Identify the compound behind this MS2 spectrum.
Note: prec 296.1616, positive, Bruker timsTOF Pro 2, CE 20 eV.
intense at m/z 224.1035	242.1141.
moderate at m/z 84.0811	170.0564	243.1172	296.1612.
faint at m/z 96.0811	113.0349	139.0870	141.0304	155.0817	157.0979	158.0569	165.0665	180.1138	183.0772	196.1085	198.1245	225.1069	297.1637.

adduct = [M+H]+
precursor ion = C14H22N3O4+
fragments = 242.1141 C10H16N3O4+; 224.1035 C10H14N3O3+; 183.0772 C8H11N2O3+; 170.0564 C6H8N3O3+; 84.0811 C5H10N+
formula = C14H21N3O4
groups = amide, piperidine
smiles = Cc1nn(CC(=O)N2CCCC(OC3CCC3)C2)c(=O)o1
